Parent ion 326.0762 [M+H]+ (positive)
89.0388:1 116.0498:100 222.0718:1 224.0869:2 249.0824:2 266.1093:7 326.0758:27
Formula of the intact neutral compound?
C17H12FN3OS
Q: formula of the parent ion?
C17H13FN3OS+
Major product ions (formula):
116.0498 C8H6N+
Proposed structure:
c1ccc(F)cc1Cc1nnc(SCc2ccccc2C#N)o1
Record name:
2-[({5-[(3-fluorophenyl)methyl]-1,3,4-oxadiazol-2-yl}sulfanyl)methyl]benzonitrile
Instrument:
Bruker timsTOF Pro 2
CE:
20 eV
Collision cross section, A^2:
171.8
